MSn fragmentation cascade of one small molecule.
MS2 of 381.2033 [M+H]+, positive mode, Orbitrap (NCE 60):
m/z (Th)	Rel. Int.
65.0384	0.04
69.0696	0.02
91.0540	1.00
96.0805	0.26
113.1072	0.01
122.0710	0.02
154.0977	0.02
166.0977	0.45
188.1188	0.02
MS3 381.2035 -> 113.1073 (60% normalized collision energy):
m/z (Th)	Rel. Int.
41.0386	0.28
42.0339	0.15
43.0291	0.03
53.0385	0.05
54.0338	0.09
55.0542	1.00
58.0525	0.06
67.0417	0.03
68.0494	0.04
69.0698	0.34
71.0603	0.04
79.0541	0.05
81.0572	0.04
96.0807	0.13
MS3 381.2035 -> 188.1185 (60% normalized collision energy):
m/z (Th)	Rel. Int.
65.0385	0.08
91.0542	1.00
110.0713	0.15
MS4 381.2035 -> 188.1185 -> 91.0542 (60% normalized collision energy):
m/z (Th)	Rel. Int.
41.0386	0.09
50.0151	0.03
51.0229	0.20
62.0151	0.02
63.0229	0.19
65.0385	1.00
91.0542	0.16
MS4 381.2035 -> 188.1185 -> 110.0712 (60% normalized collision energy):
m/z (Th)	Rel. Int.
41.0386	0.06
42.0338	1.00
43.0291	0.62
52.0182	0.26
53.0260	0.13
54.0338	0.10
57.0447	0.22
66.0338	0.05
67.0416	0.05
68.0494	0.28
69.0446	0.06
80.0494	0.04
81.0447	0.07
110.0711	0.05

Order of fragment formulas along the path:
C20H25N6O2+ -(C9H11N3O2)-> C11H14N3+ -(C4H7N3)-> C7H7+
C20H25N6O2+ -(C9H11N3O2)-> C11H14N3+ -(C6H6)-> C5H8N3+
Based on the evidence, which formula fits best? C20H24N6O2
Tentative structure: Cc1cc(NC(=O)Cn2nc3n(c2=O)CCCCC3)n(Cc2ccccc2)n1
